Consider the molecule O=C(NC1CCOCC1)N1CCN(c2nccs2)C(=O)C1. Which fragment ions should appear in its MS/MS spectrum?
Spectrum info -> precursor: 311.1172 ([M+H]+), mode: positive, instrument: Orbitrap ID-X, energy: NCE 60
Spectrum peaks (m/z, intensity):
<mz_array>43.0177 44.0493 55.0539 56.0492 57.0696 67.0539 85.0644 87.0549 99.0549 100.0212 101.0164 113.0164 125.0164 127.0321 139.0321 141.0352 156.0586 171.1126 182.0380 251.0552</mz_array>
<intensity_array>4 3 3 82 6 10 3 4 8 5 78 10 15 100 4 4 52 5 46 5</intensity_array>
<annotation>"C2H3O+" "C2H6N+" "C4H7+" "C3H6N+" "C4H9+" "C5H7+" "C5H9O+" "C3H7N2O+" "C4H7N2O+" "" "C3H5N2S+" "C4H5N2S+" "C5H5N2S+" "C5H7N2S+" "C6H7N2S+" "C5H7N3S+" "C6H10N3S+" "C8H15N2O2+" "C7H8N3OS+" ""</annotation>
